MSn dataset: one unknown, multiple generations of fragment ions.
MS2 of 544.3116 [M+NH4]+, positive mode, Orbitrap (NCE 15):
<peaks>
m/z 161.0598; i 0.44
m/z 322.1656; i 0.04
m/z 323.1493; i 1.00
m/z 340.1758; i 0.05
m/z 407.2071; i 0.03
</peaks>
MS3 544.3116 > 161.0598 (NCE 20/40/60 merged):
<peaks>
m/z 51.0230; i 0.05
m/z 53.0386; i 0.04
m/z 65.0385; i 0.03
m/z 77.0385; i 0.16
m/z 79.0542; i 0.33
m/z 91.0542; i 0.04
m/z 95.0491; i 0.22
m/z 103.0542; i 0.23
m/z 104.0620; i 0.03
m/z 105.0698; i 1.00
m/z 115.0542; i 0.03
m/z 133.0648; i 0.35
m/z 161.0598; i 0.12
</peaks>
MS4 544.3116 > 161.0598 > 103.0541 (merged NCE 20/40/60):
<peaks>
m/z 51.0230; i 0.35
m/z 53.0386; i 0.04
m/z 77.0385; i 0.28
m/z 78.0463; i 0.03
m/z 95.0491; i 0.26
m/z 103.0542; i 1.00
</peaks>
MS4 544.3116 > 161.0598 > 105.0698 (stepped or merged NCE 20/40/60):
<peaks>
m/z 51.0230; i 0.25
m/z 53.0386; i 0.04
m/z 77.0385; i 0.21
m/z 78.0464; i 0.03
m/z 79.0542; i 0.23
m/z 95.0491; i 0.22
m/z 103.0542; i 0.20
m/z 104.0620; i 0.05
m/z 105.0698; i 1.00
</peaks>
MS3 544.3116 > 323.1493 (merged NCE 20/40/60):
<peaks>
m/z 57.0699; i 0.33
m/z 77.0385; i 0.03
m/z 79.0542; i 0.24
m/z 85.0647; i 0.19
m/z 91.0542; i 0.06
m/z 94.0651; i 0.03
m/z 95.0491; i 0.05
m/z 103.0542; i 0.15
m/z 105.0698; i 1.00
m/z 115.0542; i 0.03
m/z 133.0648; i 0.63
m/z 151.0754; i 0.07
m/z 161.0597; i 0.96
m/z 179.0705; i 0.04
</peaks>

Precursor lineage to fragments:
C27H46NO10+ -(C17H37NO8)-> C10H9O2+ -(C2H2O2)-> C8H7+
C27H46NO10+ -(C17H37NO8)-> C10H9O2+ -(C2O2)-> C8H9+
C27H46NO10+ -(C10H23NO4)-> C17H23O6+
Formula: C27H42O10
Give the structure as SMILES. CC(=O)OC1CC2C(COC(=O)CC(C)C)=COC(OC(=O)CC(C)C)C2C1(O)COC(=O)CC(C)C
